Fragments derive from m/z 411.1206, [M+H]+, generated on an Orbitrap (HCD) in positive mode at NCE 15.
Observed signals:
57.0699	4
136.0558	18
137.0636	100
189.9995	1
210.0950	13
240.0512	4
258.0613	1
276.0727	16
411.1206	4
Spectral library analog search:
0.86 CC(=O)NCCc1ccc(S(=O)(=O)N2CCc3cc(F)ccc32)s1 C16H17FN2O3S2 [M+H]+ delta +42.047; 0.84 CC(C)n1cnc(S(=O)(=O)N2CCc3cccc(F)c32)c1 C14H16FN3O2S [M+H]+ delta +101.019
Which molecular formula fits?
C19H23FN2O3S2
Structural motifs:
amide; aniline nitrogen; sulfonamide; benzene ring; thiophene; aryl fluoride
Translate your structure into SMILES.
CC(C)(C)C(=O)NCCc1ccc(S(=O)(=O)N2CCc3cc(F)ccc32)s1
